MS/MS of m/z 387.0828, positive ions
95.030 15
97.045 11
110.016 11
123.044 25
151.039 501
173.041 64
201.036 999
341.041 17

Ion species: [M+H]+
exact_mass_neutral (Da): 386.0748
Formulas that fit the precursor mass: C10H16ClFN6O7 (+0.6 ppm), C16H16F2N2O5S (+1.9 ppm), C11H22F3O7PS (-5.4 ppm), C14H13ClF6N4 (+5.8 ppm), C22H9F3N4 (-6.2 ppm); 198 CHNOPSFCl formulas within 10 ppm
Which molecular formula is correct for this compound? C16H16F2N2O5S
Molecular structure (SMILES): CCOC(=O)c1sc(NC(=O)c2ccc(OC(F)F)c(OC)c2)nc1C
Which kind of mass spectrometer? Bruker timsTOF Pro 2
Collision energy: 40 eV
Collision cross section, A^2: 193.0
